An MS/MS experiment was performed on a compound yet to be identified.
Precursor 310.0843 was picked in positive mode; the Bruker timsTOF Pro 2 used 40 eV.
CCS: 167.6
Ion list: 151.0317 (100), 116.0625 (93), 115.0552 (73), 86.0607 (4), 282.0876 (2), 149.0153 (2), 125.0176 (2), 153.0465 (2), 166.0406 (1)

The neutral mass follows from [M+H]+ as 310.0843 - 1.0073 = 309.0770 Da.
Elemental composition C15H16ClNO4 (+0.8 ppm, RDBE 8), picked from 54 formulas within 10 ppm.
So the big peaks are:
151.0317 C9H8Cl+, loss of C6H9NO4
116.0625 C9H8+, loss of C6H9ClNO4
115.0552 C9H7+, loss of C6H10ClNO4
86.0607 C4H8NO+, loss of C11H9ClO3
Which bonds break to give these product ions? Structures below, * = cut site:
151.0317 *C1(c2ccc(Cl)cc2)CC1
116.0625 *c1ccc(C2(*)CC2)cc1
115.0552 *c1ccc(C2(*)CC2)cc1
86.0607 *C1CN(*)CCO1
Annotation: O=C(O)C1CN(C(=O)C2(c3ccc(Cl)cc3)CC2)CCO1, C15H16ClNO4
